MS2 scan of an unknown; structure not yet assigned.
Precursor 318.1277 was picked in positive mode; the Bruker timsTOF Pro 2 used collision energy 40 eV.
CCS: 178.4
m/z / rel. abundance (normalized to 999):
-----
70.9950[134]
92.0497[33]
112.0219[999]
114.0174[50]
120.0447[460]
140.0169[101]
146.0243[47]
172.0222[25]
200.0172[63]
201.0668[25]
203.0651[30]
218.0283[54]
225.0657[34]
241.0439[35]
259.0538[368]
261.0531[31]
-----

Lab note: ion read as [M+H]+, so M = 318.1277 - 1.0073 = 317.1204 Da.
A 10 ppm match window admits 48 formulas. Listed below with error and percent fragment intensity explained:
C13H20FN3O3S -1.6 ppm, 71%
C16H19N3O2S +2.0 ppm, 92%
C9H16FN9OS +6.8 ppm, 77%
The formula C16H19N3O2S best accounts for the observed fragments, at +2.0 ppm and RDBE 9.
Interpretation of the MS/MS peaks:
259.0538 C13H11N2O2S+, loss of C3H9N
241.0439 C13H9N2OS+, loss of C3H11NO
200.0172 C11H6NOS+, loss of C5H14N2O
146.0243 C8H4NO2+, loss of C8H16N2S
140.0169 C6H6NOS+, loss of C10H14N2O
120.0447 C7H6NO+, loss of C9H14N2OS
112.0219 C5H6NS+, loss of C11H14N2O2
92.0497 C6H6N+, loss of C10H14N2O2S
Matched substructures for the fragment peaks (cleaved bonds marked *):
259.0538 *C(=O)c1ccccc1NC(=O)Cc1csc(C)n1
146.0243 *C(=O)Nc1ccccc1C(*)=O
140.0169 *C(=O)Cc1csc(C)n1
112.0219 *Cc1csc(C)n1
Answer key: 2-[2-(2-methyl-1,3-thiazol-4-yl)acetamido]-N-propylbenzamide (C16H19N3O2S); SMILES CCCNC(=O)c1ccccc1NC(=O)Cc1csc(C)n1
